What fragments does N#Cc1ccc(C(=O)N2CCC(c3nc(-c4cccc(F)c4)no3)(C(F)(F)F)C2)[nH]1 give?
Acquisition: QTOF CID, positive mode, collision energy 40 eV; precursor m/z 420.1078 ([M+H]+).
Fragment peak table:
**large** 262.0794; 146.0419; 119.0245; 282.0856
**medium** 166.0479; 149.0518; 163.0306; 253.0589; 302.0913; 127.0430; 98.0400; 91.0292
**small** 126.0355; 118.0471; 273.0640
CCS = 189.0
